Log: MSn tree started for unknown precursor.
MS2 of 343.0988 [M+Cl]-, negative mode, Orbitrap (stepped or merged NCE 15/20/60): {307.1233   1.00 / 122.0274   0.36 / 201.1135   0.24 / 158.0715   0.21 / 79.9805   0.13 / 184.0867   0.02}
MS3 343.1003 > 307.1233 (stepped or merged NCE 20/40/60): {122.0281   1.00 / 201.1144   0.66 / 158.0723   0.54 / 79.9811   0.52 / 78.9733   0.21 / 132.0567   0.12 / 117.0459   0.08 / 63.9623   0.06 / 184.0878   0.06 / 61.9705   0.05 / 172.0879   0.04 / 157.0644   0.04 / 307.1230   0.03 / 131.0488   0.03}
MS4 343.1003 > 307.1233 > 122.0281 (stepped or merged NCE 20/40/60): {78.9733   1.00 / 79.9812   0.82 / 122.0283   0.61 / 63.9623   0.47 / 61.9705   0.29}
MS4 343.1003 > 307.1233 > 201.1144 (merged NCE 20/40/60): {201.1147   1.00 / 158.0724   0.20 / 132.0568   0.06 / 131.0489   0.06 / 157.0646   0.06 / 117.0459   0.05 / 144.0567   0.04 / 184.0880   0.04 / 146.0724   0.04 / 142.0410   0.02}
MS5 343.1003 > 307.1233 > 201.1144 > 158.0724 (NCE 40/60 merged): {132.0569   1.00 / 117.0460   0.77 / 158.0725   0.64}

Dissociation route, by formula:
C14H20ClN4O2S- -(ClH)-> C14H19N4O2S- -(C11H11N3)-> C3H8NO2S-
C14H20ClN4O2S- -(ClH)-> C14H19N4O2S- -(C3H6O2S)-> C11H13N4- -(C2H5N)-> C9H8N3-
formula	C14H20N4O2S
smiles	c1cccc2nc(N3CCN(S(=O)(=O)CCC)CC3)[nH]c12
